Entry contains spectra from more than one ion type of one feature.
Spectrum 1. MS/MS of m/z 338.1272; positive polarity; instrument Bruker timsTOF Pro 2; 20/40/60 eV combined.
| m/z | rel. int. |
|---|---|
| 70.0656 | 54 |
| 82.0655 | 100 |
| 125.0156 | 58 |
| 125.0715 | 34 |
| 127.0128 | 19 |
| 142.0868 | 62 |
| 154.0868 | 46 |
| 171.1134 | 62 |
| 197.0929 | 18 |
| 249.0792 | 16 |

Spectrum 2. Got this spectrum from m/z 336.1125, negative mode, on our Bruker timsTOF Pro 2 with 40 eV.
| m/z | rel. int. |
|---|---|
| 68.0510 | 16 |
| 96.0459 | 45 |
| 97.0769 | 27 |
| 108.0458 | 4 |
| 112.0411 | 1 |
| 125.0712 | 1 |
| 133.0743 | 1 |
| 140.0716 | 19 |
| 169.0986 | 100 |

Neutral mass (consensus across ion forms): 337.1199 from 338.1272 as [M+H]+, 337.1198 from 336.1125 as [M-H]-
Write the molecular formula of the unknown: C16H20ClN3O3
Give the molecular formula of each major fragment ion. from the [M+H]+ precursor, 171.1134 C8H15N2O2+, 142.0868 C7H12NO2+, 125.0156 C7H6Cl+, 82.0655 C5H8N+, 70.0656 C4H8N+
Which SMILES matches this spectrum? CC1OC2(CCN(C(=O)NCc3ccccc3Cl)CC2)NC1=O
